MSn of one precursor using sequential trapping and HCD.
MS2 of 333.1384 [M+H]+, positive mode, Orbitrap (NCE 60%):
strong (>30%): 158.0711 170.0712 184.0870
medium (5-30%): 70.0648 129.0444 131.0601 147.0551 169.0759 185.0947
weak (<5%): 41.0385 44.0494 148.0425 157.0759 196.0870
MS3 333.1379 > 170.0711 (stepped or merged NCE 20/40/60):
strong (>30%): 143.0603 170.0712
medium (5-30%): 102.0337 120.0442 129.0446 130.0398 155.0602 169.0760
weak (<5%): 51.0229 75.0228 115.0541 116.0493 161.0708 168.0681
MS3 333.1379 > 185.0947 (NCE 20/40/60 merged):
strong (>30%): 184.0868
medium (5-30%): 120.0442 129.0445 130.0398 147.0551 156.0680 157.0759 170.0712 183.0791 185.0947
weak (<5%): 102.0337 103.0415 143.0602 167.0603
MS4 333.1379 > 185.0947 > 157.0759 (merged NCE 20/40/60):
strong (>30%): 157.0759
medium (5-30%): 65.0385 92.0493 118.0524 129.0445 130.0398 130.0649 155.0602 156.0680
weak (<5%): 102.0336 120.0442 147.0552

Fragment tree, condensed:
C16H21N4O2S+ -(C6H13NO2S)-> C10H8N3+
C16H21N4O2S+ -(C5H10NO2S)-> C11H11N3+ -(CH2N)-> C10H9N2+
1. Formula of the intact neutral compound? C16H20N4O2S
2. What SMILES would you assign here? C1CC1S(=O)(=O)N(C)CC1CN(c2cnc3ccccc3n2)C1
